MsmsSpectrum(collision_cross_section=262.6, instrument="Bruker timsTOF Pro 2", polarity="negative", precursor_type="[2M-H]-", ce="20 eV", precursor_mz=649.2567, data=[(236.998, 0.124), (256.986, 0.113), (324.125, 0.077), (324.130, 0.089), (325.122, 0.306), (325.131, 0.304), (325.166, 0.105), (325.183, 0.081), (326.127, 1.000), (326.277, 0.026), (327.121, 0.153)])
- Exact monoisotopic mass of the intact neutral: 325.1314
- Give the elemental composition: C19H19NO4
- Precursor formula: C38H37N2O8-
